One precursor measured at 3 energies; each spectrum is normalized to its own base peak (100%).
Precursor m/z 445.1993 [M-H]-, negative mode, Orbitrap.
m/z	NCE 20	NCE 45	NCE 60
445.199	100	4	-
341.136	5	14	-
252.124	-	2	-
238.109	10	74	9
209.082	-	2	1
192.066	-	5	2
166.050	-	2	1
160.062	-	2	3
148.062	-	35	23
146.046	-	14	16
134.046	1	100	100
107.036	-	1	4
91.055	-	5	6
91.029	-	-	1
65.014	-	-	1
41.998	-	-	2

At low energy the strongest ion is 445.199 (C24H25N6O3-), but at high energy 134.046 (C5H4N5-) outgrows it.
Major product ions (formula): 341.136 C16H17N6O3-; 238.109 C13H12N5-; 148.062 C6H6N5-; 146.046 C6H4N5-; 134.046 C5H4N5-. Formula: C24H26N6O3. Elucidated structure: COc1cc(OC)cc(C(=O)NCCn2ncc3c(NCCc4ccccc4)ncnc32)c1.
